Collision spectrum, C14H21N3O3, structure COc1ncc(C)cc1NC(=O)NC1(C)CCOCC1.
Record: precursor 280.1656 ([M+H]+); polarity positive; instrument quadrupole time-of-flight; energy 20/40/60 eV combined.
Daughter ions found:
* 81.046		3 <C4H5N2+>
* 94.053		3 <C5H6N2+>
* 95.062		16 <C5H7N2+>
* 96.069		15 <C5H8N2+>
* 105.046		5 <C6H5N2+>
* 106.053		3 <C6H6N2+>
* 124.064		76 <C6H8N2O+>
* 139.087		56 <C7H11N2O+>
* 150.043		44 <C7H6N2O2+>
* 165.067		100 <C8H9N2O2+>
* 182.093		22 <C8H12N3O2+>
* 280.166		36 <C14H22N3O3+>
Ion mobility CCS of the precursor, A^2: 175.4
